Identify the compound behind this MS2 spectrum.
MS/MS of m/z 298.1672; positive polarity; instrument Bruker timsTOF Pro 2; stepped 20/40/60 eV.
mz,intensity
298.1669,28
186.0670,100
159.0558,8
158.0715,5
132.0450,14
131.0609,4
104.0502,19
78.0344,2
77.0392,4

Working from [M+H]+: M = 298.1672 - 1.0073 = 297.1599 Da.
Entry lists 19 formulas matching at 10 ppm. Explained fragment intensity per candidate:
C13H20FN5O2 -0.6 ppm, 28%
C8H21ClFN9 +2.3 ppm, 78%
C16H19N5O +3.2 ppm, 100%
C8H23N7O3S +5.4 ppm, 72%
C11H19F4N5 +7.6 ppm, 69%
C16H19N5O explains the most fragment signal, so it is taken as the formula (+3.2 ppm, 10 rings plus double bonds).
Assign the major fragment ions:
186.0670 C10H8N3O+, loss of C6H12N2
158.0715 C9H8N3+, loss of C7H12N2O
132.0450 C8H6NO+, loss of C8H14N4
104.0502 C7H6N+, loss of C9H14N4O
77.0392 C6H5+, loss of C10H15N5O; phenyl
Pieces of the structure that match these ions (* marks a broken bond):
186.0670 *C(=O)c1ccc(-n2cncn2)cc1C
158.0715 *c1ccc(-n2cncn2)cc1C
The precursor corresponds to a C16H19N5O species with structure Cc1cc(-n2cncn2)ccc1C(=O)N1CCC2CNCC21.
